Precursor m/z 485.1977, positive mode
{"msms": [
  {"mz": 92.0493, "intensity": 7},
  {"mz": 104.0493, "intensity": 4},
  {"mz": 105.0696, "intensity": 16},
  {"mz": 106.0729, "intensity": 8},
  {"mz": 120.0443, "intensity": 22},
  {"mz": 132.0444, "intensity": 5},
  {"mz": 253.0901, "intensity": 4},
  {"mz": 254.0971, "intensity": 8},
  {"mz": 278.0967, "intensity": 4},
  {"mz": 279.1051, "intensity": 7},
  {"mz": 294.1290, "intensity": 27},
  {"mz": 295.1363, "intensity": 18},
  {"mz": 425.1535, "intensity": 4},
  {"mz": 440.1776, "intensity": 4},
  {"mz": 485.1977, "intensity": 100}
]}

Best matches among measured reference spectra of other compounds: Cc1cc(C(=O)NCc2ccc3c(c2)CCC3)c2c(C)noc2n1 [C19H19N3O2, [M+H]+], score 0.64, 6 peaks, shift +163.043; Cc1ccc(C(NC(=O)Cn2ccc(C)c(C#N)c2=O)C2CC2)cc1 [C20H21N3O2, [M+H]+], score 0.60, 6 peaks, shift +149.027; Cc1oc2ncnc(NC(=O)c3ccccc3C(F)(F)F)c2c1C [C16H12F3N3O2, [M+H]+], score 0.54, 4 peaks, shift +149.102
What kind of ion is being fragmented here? [M+H-H2O]+
MolecularFormula: C31H26N4O3
Identify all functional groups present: amide; alcohol; benzene ring; indole; pyrimidine
SMILES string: Cc1c(-c2ccc(C(N)=O)c3[nH]c4cc(C(C)(C)O)ccc4c23)cccc1-n1cnc2ccccc2c1=O
Which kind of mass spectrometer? Orbitrap ID-X
Energy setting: stepped or merged NCE 20/60
